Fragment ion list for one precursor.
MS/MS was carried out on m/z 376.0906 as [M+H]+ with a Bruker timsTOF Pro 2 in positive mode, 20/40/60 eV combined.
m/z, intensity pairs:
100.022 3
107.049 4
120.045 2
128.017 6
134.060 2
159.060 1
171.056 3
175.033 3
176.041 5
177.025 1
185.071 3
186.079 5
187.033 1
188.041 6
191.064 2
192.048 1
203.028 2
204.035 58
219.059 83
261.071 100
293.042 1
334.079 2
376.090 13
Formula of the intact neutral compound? C16H17N5O2S2
Proposed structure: c1sc(N(C(C)=O)c2ccccc2OC)nc1CSc1nncn1C
